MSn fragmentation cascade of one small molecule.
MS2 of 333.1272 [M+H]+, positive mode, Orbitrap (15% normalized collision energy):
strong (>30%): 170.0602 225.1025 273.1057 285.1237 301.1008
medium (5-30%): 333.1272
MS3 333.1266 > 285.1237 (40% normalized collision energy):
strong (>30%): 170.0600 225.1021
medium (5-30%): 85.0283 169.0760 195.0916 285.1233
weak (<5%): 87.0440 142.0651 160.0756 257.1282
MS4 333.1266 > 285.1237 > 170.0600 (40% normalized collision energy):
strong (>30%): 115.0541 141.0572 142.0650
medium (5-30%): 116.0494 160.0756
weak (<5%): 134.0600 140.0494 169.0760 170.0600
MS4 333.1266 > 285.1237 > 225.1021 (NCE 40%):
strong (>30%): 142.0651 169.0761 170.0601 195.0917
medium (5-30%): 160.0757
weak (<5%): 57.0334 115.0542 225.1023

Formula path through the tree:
C17H21N2O3S+ -(CH4S)-> C16H17N2O3+ -(C5H9NO2)-> C11H8NO+
C17H21N2O3S+ -(CH4S)-> C16H17N2O3+ -(C2H4O2)-> C14H13N2O+
{"formula": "C17H20N2O3S", "class": "Amino acids, peptides, and analogues", "smiles": "COC(=O)C(CCSC)NC(=O)c1cccc(-n2cccc2)c1"}
